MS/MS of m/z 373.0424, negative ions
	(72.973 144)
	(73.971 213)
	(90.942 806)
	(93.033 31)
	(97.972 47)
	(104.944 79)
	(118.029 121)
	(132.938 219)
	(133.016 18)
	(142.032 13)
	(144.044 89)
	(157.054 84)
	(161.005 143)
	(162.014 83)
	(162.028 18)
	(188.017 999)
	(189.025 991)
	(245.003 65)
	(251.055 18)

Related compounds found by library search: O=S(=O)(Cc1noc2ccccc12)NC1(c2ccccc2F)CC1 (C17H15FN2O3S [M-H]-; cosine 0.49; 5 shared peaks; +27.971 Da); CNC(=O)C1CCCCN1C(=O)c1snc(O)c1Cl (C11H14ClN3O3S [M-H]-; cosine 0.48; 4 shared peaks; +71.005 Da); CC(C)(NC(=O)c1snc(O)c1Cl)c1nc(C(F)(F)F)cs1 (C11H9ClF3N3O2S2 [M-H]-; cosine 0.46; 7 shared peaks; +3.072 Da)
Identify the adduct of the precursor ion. [M-H]-
Candidate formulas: C18H15ClN2O3S (+1.3 ppm), C15H22Cl2F2S2 (-3.0 ppm), C14H13F3N4OS2 (+3.7 ppm), C16H11F5N2OS (-4.1 ppm), C17H14ClF3O4 (-9.6 ppm); 185 CHNOPSFCl formulas within 10 ppm
State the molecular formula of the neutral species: C18H15ClN2O3S
What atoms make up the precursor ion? C18H14ClN2O3S-
RDBE: 12
What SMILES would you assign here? CC(NC(=O)c1snc(O)c1Cl)c1ccc(Oc2ccccc2)cc1
Identify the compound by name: 4-chloro-3-hydroxy-N-[1-(4-phenoxyphenyl)ethyl]-1,2-thiazole-5-carboxamide
Instrument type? Bruker timsTOF Pro 2
CE: 60 eV
Collision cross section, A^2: 198.8
